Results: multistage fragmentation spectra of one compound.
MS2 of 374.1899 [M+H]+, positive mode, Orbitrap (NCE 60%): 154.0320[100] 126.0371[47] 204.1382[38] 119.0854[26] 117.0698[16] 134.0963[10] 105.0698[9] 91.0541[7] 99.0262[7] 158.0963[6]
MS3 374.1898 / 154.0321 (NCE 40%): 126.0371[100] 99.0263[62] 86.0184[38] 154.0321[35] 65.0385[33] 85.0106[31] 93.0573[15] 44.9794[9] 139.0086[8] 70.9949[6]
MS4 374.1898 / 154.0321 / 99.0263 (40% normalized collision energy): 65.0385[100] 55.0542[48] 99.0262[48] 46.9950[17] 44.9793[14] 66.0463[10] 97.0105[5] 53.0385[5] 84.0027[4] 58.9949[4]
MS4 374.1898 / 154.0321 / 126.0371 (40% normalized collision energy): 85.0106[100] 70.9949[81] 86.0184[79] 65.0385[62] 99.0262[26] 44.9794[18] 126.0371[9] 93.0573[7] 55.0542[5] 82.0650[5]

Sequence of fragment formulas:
C20H28N3O2S+, minus C13H20N2O gives C7H8NOS+, minus C2HNO gives C5H7S+
C20H28N3O2S+, minus C13H20N2O gives C7H8NOS+, minus CO gives C6H8NS+
FORMULA	C20H27N3O2S
SMILES	CCc1csc(CC(=O)NC(CN2CCOCC2)c2ccc(C)cc2)n1
